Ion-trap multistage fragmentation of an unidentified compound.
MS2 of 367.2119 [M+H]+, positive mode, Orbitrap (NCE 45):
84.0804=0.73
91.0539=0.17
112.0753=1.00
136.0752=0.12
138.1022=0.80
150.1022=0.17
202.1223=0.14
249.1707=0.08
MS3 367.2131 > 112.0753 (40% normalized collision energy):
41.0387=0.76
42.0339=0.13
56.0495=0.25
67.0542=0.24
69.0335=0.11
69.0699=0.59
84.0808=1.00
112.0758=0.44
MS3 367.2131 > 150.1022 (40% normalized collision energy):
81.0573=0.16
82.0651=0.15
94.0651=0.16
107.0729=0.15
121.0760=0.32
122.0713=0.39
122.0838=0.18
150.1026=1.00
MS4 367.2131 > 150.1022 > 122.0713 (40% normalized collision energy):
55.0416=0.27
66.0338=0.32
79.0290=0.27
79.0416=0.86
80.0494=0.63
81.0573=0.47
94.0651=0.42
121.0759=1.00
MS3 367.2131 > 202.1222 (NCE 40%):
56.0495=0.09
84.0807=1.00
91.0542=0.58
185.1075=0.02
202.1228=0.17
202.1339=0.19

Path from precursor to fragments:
C21H27N4O2+ -(C15H17N3O)-> C6H10NO+
C21H27N4O2+ -(C13H15NO2)-> C8H12N3+ -(C2H4)-> C6H8N3+
C21H27N4O2+ -(C8H11N3O)-> C13H16NO+
Question: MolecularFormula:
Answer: C21H26N4O2
Question: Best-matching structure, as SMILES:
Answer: Cn1nc2c(c1NC(=O)C1CCCN(C(=O)Cc3ccccc3)C1)CCC2
